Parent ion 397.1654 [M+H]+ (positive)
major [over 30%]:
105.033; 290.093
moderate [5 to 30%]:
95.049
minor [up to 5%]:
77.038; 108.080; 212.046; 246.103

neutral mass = 396.1586
formula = C24H20N4O2
fragments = 290.093 C17H12N3O2+; 105.033 C7H5O+
groups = amide, benzene ring, pyrazole
smiles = Cc1ccccc1NC(=O)c1cnn(-c2ccccc2)c1NC(=O)c1ccccc1
instrument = Orbitrap ID-X
collision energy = stepped or merged NCE 15/20/60
